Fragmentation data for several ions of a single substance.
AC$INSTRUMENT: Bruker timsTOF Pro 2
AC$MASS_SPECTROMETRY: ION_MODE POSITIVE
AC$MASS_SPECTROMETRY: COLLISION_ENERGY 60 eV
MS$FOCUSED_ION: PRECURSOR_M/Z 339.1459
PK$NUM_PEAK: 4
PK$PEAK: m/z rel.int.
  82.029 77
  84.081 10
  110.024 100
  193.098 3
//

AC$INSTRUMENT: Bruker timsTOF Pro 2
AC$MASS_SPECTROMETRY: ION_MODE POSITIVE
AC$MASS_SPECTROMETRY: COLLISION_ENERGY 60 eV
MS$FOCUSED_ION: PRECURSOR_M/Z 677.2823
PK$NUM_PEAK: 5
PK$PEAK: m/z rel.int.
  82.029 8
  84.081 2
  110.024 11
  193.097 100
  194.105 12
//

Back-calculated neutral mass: 338.1386 from 339.1459 as [M+H]+; 338.1375 from 677.2823 as [2M+H]+.
- Deduce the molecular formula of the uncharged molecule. C18H18N4O3
- Which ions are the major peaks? from the [2M+H]+ precursor, 193.097 C10H13N2O2+, 110.024 C5H4NO2+, 82.029 C4H4NO+
- SMILES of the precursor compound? Cc1cc(C(=O)N2CCCCC2c2nc(-c3ccccc3)no2)on1
